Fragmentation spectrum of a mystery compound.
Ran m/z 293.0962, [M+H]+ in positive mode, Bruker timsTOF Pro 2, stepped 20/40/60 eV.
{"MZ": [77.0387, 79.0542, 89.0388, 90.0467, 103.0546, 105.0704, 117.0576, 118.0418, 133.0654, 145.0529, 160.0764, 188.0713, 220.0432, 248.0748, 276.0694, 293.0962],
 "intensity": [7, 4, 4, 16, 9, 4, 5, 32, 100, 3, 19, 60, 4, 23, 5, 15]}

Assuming [M+H]+, what neutral mass results? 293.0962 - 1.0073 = 292.0889 Da.
46 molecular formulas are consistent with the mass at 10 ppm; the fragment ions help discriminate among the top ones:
C14H16N2O3S +2.6 ppm, 100%
C10H15F2N4O2P -3.9 ppm, 89%
C9H17ClN6OS +5.5 ppm, 92%
C8H17N6O2PS +6.1 ppm, 92%
Note: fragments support C14H16N2O3S best. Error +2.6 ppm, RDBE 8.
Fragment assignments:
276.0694 C14H14NO3S+, loss of ammonia (H3N)
248.0748 C13H14NO2S+, loss of formamide (or NH3 + CO) (CH3NO)
188.0713 C11H10NO2+, loss of C3H7NOS
160.0764 C10H10NO+, loss of C4H7NO2S
117.0576 C8H7N+, loss of C6H10NO3S
90.0467 C7H6+, loss of C7H11N2O3S
89.0388 C7H5+, loss of C7H12N2O3S
79.0542 C6H7+, loss of C8H10N2O3S
77.0387 C6H5+, loss of C8H12N2O3S; phenyl
Which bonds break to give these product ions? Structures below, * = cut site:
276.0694 *C(=O)C(C)SCc1coc(-c2ccc(OC)cc2)n1
248.0748 *C(C)SCc1coc(-c2ccc(OC)cc2)n1
188.0713 *Cc1coc(-c2ccc(OC)cc2)n1
160.0764 *Cc1coc(-c2ccc(*)cc2)n1
Record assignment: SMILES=CC(SCc1coc(-c2ccc(OC)cc2)n1)C(N)=O; formula=C14H16N2O3S
Can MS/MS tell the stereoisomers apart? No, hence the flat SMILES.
